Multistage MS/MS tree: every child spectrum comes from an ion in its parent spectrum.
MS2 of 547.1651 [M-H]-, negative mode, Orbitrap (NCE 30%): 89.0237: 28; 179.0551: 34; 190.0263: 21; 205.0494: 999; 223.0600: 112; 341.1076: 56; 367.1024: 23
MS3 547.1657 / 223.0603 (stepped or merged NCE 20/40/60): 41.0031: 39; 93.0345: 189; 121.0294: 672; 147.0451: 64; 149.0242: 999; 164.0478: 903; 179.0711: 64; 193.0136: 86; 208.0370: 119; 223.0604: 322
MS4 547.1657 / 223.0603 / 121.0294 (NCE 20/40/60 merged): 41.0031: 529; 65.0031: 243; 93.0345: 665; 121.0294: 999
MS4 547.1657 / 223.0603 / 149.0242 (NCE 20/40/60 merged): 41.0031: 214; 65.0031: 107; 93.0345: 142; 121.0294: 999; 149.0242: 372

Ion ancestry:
C23H31O15-, minus C12H20O10 gives C11H11O5-, minus C4H6O3 gives C7H5O2-
{"formula": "C23H32O15", "class": "Hydroxycinnamic acids and derivatives", "smiles": "COc1cc(C=CC(=O)OC2C(O)C(CO)OC2(CO)OC2OC(CO)C(O)C(O)C2O)cc(OC)c1O", "name": "Sibiricose A6", "main_family": "Polygalaceae"}
